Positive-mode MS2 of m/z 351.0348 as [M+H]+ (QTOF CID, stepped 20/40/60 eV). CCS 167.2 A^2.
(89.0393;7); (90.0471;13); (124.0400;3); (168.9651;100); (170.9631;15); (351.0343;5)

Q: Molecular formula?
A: C15H15BrN2O3
Q: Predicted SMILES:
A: CN(Cc1ccccc1Br)C(=O)CN1C(=O)C2CC2C1=O
